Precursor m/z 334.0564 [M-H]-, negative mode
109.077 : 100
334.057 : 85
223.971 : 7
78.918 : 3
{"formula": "C15H18BrN3O", "smiles": "Cc1nn(CCC(=O)Nc2ccc(Br)cc2)c(C)c1C", "instrument": "Bruker timsTOF Pro 2", "collision_energy": "20/40/60 eV combined", "ccs": "178.1"}
